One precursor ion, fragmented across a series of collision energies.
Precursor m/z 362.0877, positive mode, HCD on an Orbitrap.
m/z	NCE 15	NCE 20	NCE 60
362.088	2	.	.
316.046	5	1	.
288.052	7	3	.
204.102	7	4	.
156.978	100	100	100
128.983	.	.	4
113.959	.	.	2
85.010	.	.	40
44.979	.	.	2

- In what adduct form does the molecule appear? [M+H]+
- Assign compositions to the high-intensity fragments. 156.978 C6H5OS2+; 85.010 C4H5S+
- Chemical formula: C18H19NO3S2
- Assigned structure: O(CC)C(=O)C1Cc2ccccc2CN1C(=O)c1ccc(SC)s1
